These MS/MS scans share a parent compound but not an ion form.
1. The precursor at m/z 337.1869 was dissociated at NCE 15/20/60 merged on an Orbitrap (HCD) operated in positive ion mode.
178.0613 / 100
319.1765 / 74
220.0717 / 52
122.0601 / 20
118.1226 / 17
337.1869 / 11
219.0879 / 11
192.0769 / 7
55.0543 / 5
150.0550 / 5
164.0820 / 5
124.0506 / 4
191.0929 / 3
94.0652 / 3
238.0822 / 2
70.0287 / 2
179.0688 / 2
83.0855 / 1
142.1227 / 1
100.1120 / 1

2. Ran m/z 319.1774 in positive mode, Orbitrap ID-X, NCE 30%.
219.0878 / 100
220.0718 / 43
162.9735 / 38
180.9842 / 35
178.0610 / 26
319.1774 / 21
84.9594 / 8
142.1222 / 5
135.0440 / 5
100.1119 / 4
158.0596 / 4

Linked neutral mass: 336.1796 from 337.1869 as [M+H]+, 336.1807 from 319.1774 as [M+H-H2O]+
Formula	C16H24N4O4
Fragments	from the [M+H]+ precursor, 319.1765 C16H23N4O3+; 220.0717 C10H10N3O3+; 178.0613 C8H8N3O2+; 122.0601 C7H8NO+; 118.1226 C6H16NO+
Smiles	CCC(C)C(CO)NC(=O)CCc1c(C)[nH]c2cc(=O)[nH]n2c1=O
